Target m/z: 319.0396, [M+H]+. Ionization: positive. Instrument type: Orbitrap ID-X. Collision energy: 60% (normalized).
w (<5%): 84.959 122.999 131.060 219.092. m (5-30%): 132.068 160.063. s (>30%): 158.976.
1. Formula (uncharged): C16H12Cl2N2O
2. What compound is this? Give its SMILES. Cc1nc2ccccc2n(Cc2c(Cl)cccc2Cl)c1=O
3. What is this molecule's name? 1-(2,6-dichlorobenzyl)-3-methyl-2(1H)-quinoxalinone
